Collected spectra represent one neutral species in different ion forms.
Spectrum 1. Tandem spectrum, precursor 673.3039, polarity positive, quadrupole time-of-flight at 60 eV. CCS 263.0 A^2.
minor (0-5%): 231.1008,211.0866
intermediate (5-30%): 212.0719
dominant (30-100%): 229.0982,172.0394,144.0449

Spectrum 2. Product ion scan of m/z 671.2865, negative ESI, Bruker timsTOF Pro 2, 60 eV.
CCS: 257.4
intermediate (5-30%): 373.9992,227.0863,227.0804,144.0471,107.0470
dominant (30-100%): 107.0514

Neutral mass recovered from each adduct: 336.1483 from 673.3039 as [2M+H]+, 336.1469 from 671.2865 as [2M-H]-.
- What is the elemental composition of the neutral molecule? C20H20N2O3
- Label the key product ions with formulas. from the [2M+H]+ precursor, 229.0982 C13H13N2O2+, 212.0719 C13H10NO2+, 211.0866 C13H11N2O+, 172.0394 C10H6NO2+, 144.0449 C9H6NO+
- Can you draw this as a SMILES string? Cc1cccc(OC(C)CNC(=O)c2cc3ccccc3c(=O)[nH]2)c1
